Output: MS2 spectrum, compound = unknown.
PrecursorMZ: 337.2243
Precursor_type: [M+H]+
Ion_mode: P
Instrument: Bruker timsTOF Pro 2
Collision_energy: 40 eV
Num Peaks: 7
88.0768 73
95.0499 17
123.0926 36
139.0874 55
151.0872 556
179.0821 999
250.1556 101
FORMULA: C17H28N4O3
NAME: N-[2-methyl-2-(morpholin-4-yl)propyl]-2-[6-oxo-4-(propan-2-yl)-1,6-dihydropyrimidin-1-yl]acetamide
SMILES: CC(C)(CNC(=O)Cn1cnc(C(C)C)cc1=O)N1CCOCC1
